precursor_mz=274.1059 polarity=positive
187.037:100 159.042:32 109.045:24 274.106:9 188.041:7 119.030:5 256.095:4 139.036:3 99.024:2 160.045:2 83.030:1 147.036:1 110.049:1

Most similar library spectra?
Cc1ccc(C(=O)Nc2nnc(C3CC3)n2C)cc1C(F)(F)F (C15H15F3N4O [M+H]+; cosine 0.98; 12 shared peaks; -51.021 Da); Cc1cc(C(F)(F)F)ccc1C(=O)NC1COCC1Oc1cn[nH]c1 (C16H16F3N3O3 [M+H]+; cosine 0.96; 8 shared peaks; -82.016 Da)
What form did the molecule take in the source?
[M+H]+
Formula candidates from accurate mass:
C10H15F4NO3 (-0.7 ppm), C13H14F3NO2 (+3.5 ppm), C8H21ClN3O3P (-8.4 ppm); 29 CHNOPSFCl formulas within 10 ppm
Formula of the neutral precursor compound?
C13H14F3NO2
Deduced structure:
Cc1ccc(C(=O)NC2CC(O)C2)cc1C(F)(F)F
Instrument:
Bruker timsTOF Pro 2
Which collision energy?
stepped 20/40/60 eV
